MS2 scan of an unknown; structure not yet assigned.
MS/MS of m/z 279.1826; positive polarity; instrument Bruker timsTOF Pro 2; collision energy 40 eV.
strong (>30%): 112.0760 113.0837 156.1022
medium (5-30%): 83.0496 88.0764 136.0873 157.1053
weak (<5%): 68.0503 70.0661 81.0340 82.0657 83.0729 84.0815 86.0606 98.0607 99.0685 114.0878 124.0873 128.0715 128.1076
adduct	[M+H]+
fragments	156.1022 C8H14NO2+; 136.0873 C7H10N3+; 112.0760 C6H10NO+; 88.0764 C4H10NO+; 83.0496 C5H7O+
formula	C14H22N4O2
rdbe	6
groups	tertiary amine, morpholine
smiles	Cn1c(CN2CCOCC23CCOC3)nnc1C1CC1
